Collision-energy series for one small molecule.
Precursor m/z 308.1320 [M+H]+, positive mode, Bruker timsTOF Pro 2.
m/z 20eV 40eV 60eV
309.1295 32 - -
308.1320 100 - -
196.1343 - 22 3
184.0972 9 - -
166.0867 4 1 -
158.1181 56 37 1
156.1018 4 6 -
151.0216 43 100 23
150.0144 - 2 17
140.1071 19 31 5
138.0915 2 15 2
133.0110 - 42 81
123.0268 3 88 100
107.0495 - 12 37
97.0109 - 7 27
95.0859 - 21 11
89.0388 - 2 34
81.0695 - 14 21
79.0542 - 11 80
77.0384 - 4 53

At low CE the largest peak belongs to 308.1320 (C16H22NO3S+); by high CE, 123.0268 (C7H7S+) is largest.
Fragments: 196.1343 C11H18NO2+, 158.1181 C8H16NO2+, 151.0216 C8H7OS+, 150.0144 C8H6OS+, 140.1071 C8H14NO+, 138.0915 C8H12NO+, 133.0110 C8H5S+, 123.0268 C7H7S+
Formula: C16H21NO3S
Name: rac-3-{1-[(1R,2R)-2-(thiophen-3-yl)cyclopropanecarbonyl]piperidin-4-yl}propanoic acid
Smiles: O=C(O)CCC1CCN(C(=O)C2CC2c2ccsc2)CC1
